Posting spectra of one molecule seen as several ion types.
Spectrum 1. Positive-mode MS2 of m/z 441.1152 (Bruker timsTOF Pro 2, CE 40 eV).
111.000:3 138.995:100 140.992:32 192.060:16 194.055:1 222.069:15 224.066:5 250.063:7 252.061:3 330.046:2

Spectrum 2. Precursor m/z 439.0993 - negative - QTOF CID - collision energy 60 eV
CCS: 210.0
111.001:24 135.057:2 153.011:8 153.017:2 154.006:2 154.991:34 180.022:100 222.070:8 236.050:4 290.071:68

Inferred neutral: 440.1079 from 441.1152 as [M+H]+; 440.1066 from 439.0993 as [M-H]-
{"formula": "C22H21ClN4O2S", "fragments": "from the [M-H]- precursor, 236.050 C10H10N3O2S-; 222.070 C12H13ClNO-; 180.022 C9H7ClNO-; 153.011 C8H6ClO-; 111.001 C6H4Cl-", "name": "N-(5-benzyl-1,3,4-thiadiazol-2-yl)-1-(4-chlorobenzoyl)piperidine-3-carboxamide", "smiles": "O=C(Nc1nnc(Cc2ccccc2)s1)C1CCCN(C(=O)c2ccc(Cl)cc2)C1"}
